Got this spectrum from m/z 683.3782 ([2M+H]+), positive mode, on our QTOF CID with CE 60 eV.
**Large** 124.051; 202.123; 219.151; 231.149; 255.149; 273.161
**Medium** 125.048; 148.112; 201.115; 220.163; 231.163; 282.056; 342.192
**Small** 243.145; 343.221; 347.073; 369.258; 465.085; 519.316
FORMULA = C18H23N5O2
FRAGMENTS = 342.192 C18H24N5O2+, 273.161 C16H21N2O2+, 255.149 C16H19N2O+, 231.149 C14H19N2O+, 219.151 C13H19N2O+, 202.123 C13H16NO+, 148.112 C10H14N+, 124.051 C5H6N3O+
SMILES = Cc1cc(C)c(N2CCC(NC(=O)CCn3cncn3)C2=O)c(C)c1
